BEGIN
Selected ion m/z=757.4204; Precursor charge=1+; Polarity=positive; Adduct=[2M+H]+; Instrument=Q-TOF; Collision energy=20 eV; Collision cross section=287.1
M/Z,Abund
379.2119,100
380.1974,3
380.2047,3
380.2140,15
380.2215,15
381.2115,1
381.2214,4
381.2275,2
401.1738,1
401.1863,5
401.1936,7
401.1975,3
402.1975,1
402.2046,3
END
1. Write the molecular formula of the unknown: C22H26N4O2
2. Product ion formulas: 379.2119 C22H27N4O2+
